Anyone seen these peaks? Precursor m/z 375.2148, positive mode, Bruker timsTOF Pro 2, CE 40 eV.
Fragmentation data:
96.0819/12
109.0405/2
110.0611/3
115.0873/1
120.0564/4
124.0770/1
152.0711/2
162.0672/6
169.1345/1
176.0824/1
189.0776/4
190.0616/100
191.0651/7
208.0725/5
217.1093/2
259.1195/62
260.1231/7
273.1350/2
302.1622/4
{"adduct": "[M+H]+", "formula": "C18H26N6O3", "smiles": "Cc1oc(-c2cnn(C)c2)nc1C(=O)NC1CCN(CC(=O)N(C)C)CC1"}
